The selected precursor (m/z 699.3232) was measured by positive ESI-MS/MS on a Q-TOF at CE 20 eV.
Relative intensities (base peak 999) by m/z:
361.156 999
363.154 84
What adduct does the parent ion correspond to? [2M+Na]+
Which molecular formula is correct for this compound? C17H26N2O3S
